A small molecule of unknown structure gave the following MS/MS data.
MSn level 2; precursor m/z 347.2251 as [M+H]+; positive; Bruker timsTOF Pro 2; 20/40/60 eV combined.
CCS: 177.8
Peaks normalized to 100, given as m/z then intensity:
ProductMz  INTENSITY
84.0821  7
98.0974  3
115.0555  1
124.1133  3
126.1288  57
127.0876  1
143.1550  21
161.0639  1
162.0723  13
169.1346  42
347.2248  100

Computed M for [M+H]+: 347.2251 - 1.0073 = 346.2178
Taking C19H27FN4O from the 22 candidates at 10 ppm (+2.7 ppm error, RDBE 8).
Here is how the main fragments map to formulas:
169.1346 C9H17N2O+, loss of C10H11FN2
162.0723 C10H9FN+, loss of C9H19N3O
143.1550 C8H19N2+, loss of C11H9FN2O
126.1288 C8H16N+, loss of C11H12FN3O
98.0974 C6H12N+, loss of C13H16FN3O
84.0821 C5H10N+, loss of C14H18FN3O; tetrahydropyridinium (piperidine type)
Fragment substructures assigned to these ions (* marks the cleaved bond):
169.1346 *C(=O)NC1CCN(CCC)CC1
162.0723 *CCc1c[nH]c2ccc(F)cc12
143.1550 *NC1CCN(CCC)CC1
126.1288 *C1CCN(CCC)CC1
The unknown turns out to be 3-[2-(5-fluoro-1H-indol-3-yl)ethyl]-1-(1-propylpiperidin-4-yl)urea; its formula is C19H27FN4O and its SMILES is CCCN1CCC(NC(=O)NCCc2c[nH]c3ccc(F)cc23)CC1.
